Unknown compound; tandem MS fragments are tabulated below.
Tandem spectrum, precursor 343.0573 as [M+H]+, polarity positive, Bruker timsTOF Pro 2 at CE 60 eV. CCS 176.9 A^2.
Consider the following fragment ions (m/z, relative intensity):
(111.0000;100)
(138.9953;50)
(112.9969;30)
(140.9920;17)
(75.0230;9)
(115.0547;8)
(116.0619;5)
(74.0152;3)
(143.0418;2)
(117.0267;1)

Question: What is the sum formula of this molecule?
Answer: C14H10ClF3N4O
Question: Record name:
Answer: 2-(3-chlorophenyl)-5-{1-[3-(trifluoromethyl)-1H-pyrazol-1-yl]ethyl}-1,3,4-oxadiazole
Question: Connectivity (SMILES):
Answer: CC(c1nnc(-c2cccc(Cl)c2)o1)n1ccc(C(F)(F)F)n1
